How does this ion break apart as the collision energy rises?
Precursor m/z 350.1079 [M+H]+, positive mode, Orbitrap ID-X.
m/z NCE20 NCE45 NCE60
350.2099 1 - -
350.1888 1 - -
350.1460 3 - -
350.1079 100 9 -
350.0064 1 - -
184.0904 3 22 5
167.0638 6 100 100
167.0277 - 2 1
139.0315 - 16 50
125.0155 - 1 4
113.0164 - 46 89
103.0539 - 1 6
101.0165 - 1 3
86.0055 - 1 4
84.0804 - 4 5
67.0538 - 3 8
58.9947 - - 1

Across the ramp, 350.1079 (C17H21ClN3OS+) is the base peak at the low end and 167.0638 (C8H11N2S+) at the high end.
Product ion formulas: 184.0904 C8H14N3S+, 167.0638 C8H11N2S+, 139.0315 C8H8Cl+, 113.0164 C4H5N2S+. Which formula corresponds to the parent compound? C17H20ClN3OS. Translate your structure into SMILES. Clc1cccc(CCC(=O)NCC2CCCN2c2nccs2)c1.
